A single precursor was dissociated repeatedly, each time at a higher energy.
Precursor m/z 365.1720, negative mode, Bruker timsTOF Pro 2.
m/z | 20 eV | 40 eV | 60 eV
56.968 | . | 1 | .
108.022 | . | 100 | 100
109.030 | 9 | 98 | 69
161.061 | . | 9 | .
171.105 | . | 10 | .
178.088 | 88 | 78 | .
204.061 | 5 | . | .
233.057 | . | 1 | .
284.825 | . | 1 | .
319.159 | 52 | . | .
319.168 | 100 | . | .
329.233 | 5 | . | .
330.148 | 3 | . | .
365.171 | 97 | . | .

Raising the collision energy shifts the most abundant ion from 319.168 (C17H23N2O4-) to 108.022 (C6H4O2-).
- What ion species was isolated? [M+HCOO]-
- Main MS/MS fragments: 319.168 C17H23N2O4-; 178.088 C10H12NO2-; 109.030 C6H5O2-; 108.022 C6H4O2-
- Elemental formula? C17H24N2O4
- Give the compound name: 1-[2-(2,3-dihydro-1,4-benzodioxin-2-yl)ethyl]-3-[(1r,3r)-3-ethoxycyclobutyl]urea
- Please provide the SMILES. c1ccc2c(c1)OCC(CCNC(=O)NC1CC(OCC)C1)O2
